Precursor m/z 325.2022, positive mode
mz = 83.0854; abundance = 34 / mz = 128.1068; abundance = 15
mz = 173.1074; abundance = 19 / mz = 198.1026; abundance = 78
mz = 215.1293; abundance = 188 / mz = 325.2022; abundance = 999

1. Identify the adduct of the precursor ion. [M+H]+
2. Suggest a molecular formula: C19H24N4O
3. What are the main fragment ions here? 215.1293 C12H15N4+, 198.1026 C12H12N3+, 83.0854 C6H11+
4. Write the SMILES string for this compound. Cc1nn(-c2ccccc2)c(C)c1C=NNC(=O)C1CCCCC1
5. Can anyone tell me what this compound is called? N'-[(3,5-dimethyl-1-phenyl-1H-pyrazol-4-yl)methylene]cyclohexanecarbohydrazide
6. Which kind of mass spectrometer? Orbitrap ID-X
7. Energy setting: 20% (normalized)
